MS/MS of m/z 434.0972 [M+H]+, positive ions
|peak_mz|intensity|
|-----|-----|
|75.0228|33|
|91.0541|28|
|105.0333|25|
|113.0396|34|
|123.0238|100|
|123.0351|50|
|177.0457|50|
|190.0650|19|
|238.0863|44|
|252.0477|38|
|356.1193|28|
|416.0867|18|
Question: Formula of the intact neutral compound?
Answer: C23H16FN3O3S
Question: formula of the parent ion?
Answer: C23H17FN3O3S+
Question: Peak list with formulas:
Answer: 252.0477 C15H10NOS+; 238.0863 C15H12NO2+; 190.0650 C14H8N+; 105.0333 C7H5O+; 75.0228 C6H3+
Question: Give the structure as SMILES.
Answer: O=C(CSc1nnc(-c2cccc(F)c2)o1)Nc1ccccc1C(=O)c1ccccc1
Question: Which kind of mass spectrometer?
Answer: Orbitrap ID-X, MSn scans merged into one pseudo-MS2
Question: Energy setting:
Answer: NCE 20/30/40/60 merged
